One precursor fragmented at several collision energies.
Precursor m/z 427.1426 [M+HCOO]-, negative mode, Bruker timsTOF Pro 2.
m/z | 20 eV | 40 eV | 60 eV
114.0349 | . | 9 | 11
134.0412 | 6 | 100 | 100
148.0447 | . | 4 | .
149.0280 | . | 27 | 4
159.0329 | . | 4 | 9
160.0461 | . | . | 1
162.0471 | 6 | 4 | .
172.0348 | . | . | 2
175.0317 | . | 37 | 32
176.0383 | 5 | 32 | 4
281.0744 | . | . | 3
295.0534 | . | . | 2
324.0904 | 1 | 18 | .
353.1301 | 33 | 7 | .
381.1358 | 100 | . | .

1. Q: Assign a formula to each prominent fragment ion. 381.1358 C20H18FN4O3-, 175.0317 C9H4FN2O-, 114.0349 C8H4N-
2. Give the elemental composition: C20H19FN4O3
3. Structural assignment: CCOc1ccc2c(c1)C(NC(=O)c1cn(-c3ccc(F)cc3)nn1)CCO2
